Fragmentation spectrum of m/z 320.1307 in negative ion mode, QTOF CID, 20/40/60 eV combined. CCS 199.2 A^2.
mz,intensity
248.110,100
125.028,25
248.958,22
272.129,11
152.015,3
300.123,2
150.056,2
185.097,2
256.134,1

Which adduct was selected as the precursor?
[M-H]-
Neutral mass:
321.1376
Composition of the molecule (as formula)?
C17H20FNO4
Rings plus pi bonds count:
8
Propose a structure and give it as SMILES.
CC(Oc1ccc(NC(=O)CC2=CCCCC2)cc1F)C(=O)O
Substance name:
2-{4-[2-(cyclohex-1-en-1-yl)acetamido]-2-fluorophenoxy}propanoic acid
